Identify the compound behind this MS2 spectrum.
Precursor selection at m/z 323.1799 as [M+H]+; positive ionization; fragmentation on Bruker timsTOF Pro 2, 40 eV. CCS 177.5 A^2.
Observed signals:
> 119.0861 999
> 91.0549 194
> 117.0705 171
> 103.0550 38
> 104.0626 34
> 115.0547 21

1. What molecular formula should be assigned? C17H26N2O2S
2. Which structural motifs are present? sulfone, tertiary amine, benzene ring, piperazine
3. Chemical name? 3-{4-[(2-ethylphenyl)methyl]piperazin-1-yl}-1lambda6-thiolane-1,1-dione
4. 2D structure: CCc1ccccc1CN1CCN(C2CCS(=O)(=O)C2)CC1
